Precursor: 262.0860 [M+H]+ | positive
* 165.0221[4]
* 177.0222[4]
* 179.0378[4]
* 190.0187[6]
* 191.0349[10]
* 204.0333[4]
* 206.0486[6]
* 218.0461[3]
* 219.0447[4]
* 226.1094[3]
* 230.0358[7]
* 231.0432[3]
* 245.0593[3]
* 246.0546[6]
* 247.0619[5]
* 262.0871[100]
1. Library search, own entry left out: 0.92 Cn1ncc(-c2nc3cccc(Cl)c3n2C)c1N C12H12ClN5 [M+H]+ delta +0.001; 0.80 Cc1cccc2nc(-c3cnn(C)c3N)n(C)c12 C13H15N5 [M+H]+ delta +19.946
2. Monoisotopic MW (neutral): 261.0781
3. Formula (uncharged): C12H12ClN5
4. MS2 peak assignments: 247.0619 C11H10ClN5+; 246.0546 C11H9ClN5+; 245.0593 C12H10ClN4+; 231.0432 C11H8ClN4+; 230.0358 C11H7ClN4+; 165.0221 C8H6ClN2+
5. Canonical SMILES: Clc1ccc2c(c1)nc(-c1cnn(C)c1N)n2C
6. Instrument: Bruker timsTOF Pro 2
7. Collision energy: stepped 20/40/60 eV
8. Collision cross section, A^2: 157.2
